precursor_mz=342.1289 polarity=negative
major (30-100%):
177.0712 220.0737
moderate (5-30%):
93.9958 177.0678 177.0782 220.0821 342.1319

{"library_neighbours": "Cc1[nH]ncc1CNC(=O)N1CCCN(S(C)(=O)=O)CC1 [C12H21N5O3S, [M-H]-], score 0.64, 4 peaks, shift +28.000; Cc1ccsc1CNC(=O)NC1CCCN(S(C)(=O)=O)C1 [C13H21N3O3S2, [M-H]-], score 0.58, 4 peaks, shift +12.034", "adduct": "[M-H]-", "neutral_mass": "343.1366", "formula": "C15H22FN3O3S", "groups": "sulfonamide; urea; benzene ring; piperidine; aryl fluoride", "smiles": "C1CC(NC(=O)NCCc2ccc(F)cc2)CN(S(C)(=O)=O)C1", "instrument": "Bruker timsTOF Pro 2", "collision_energy": "stepped 20/40/60 eV", "ccs": "180.2"}
